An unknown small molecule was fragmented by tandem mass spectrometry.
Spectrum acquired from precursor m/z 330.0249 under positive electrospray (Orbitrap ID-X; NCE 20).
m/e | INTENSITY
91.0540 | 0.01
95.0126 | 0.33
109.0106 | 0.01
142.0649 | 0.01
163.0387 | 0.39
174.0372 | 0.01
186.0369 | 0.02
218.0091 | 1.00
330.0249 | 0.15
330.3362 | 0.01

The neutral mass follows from [M+H]+ as 330.0249 - 1.0073 = 329.0176 Da.
Formula: C16H11NO3S2, -1.3 ppm, RDBE 12 (one of 44 candidates at 5 ppm).
Formulas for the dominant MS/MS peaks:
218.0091 C11H8NS2+, loss of C5H4O3
163.0387 C9H7O3+, loss of C7H5NS2
95.0126 C5H3O2+, loss of C11H9NOS2
Everything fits O=C(OCC#CCSc1nc2ccccc2s1)c1ccco1, a C16H11NO3S2 molecule.
